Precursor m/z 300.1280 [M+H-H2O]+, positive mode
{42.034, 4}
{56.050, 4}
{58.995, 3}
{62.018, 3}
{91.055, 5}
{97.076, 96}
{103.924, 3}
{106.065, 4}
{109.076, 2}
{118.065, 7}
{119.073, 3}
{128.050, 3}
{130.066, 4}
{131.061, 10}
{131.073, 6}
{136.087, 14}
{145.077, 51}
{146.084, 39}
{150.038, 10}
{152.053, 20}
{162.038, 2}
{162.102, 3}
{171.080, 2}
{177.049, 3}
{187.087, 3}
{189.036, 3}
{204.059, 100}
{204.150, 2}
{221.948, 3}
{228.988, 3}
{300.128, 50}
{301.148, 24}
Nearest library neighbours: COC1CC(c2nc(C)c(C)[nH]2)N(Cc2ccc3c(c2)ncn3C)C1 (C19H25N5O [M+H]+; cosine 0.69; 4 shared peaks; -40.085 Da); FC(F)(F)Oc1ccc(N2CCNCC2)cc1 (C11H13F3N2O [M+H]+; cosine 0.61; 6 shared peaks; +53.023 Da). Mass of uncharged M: 317.1310. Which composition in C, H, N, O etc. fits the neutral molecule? C15H19N5OS. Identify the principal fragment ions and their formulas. 204.059 C10H10N3S+, 152.053 C8H10NS+, 150.038 C8H8NS+, 136.087 C7H10N3+, 97.076 C5H9N2+. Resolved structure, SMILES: Cc1cccc(NC(=S)NNC(=O)Cn2nc(C)cc2C)c1. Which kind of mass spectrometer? Orbitrap ID-X. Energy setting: stepped or merged NCE 20/30/60.
